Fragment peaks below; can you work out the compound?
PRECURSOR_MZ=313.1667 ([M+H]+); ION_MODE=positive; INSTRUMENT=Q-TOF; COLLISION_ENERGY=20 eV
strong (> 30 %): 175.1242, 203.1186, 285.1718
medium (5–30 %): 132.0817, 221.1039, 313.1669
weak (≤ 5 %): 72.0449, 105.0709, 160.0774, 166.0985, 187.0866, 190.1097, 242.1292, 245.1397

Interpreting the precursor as [M+H]+ gives M = 313.1667 - 1.0073, i.e. 312.1594 Da.
How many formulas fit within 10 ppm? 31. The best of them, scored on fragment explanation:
C17H20N4O2 +2.6 ppm, 100%
C15H25N2O3P -2.7 ppm, 99%
C10H17FN10O +7.5 ppm, 100%
Candidate C17H20N4O2 preferred (+2.6 ppm, RDBE 10); candidates such as C10H17FN10O achieve the same coverage only with more heteroatom kinds.
Taking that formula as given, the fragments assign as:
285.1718 C16H21N4O+, loss of carbon monoxide (CO)
221.1039 C10H13N4O2+, loss of C7H8
203.1186 C12H15N2O+, loss of C5H6N2O
175.1242 C11H15N2+, loss of C6H6N2O2
132.0817 C9H10N+, loss of C8H11N3O2
Assigned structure Cc1ccccc1C1C(=O)NCCN1Cc1noc(C2CC2)n1; molecular formula C17H20N4O2.
